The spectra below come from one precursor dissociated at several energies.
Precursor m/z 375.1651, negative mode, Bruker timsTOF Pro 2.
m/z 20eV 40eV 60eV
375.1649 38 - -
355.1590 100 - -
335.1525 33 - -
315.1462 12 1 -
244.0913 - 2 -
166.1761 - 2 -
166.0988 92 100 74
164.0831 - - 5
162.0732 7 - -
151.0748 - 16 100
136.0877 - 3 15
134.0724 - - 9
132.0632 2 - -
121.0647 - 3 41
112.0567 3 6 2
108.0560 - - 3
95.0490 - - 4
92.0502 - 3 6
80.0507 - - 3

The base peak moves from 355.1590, C16H21F2N4O3-, at the lowest energy to 151.0748, C7H10F3-, at the highest.
1. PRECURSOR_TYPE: [M-H]-
2. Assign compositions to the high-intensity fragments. 355.1590 C16H21F2N4O3-; 335.1525 C16H20FN4O3-; 315.1462 C16H19N4O3-; 166.0988 C8H12N3O-; 151.0748 C7H10F3-; 136.0877 C7H10N3-
3. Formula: C16H23F3N4O3
4. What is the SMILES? Cn1nc(C2CCCO2)cc1NC(=O)NC(CC1CCCO1)C(F)(F)F
